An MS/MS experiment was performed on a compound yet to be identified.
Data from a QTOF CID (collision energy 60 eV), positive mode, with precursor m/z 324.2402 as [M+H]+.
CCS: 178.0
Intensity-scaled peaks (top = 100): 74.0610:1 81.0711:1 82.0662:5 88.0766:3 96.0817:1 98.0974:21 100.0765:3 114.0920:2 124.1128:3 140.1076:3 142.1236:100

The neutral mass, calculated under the [M+H]+ assumption, is 324.2402 - 1.0073 = 323.2329 Da.
10 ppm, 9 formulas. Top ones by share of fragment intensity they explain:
C13H30FN5O3 -1.1 ppm, 91%
C16H29N5O2 +2.5 ppm, 100%
C14H34N3O3P -2.6 ppm, 91%
C13H33N5O2S -8.0 ppm, 91%
C11H27F2N9 -8.7 ppm, 24%
Formula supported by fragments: C16H29N5O2, +2.5 ppm, RDBE 5.
Fragment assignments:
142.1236 C8H16NO+, loss of C8H14N4O
98.0974 C6H12N+, loss of C10H18N4O2
88.0766 C4H10NO+, loss of C12H20N4O
82.0662 C5H8N+, loss of C11H22N4O2
Give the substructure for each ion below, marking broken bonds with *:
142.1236 *CC1CCN(CCO)CC1
82.0662 *C1CCN(*)CC1
Final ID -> Cc1n[nH]c(C)c1NC(=O)CN(C)CC1CCN(CCO)CC1 | C16H29N5O2
